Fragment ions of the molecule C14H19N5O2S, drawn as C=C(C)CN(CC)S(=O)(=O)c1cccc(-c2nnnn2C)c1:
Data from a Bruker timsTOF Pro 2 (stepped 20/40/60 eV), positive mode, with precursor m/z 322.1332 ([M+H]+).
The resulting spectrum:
#Mass,Rel. Int. [%]
77.039,14
84.081,14
90.035,34
98.097,66
102.035,16
103.042,17
104.050,10
116.050,15
117.058,100
131.061,49
134.061,13
182.027,23
225.044,14
265.101,28
279.116,53
322.134,58
Ion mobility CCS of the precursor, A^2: 176.3
